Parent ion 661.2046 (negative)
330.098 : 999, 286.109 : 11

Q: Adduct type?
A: [2M-H]-
Q: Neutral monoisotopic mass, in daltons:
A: 331.1056
Q: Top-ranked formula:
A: C17H17NO6
Q: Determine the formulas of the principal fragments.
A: 330.098 C17H16NO6-
Q: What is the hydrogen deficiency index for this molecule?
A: 10
Q: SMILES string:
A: Cc1oc(CNC(=O)c2ccc3c(c2)OCCCO3)cc1C(=O)O
Q: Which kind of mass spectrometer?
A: Bruker timsTOF Pro 2
Q: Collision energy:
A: 20 eV
Q: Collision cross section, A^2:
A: 251.2
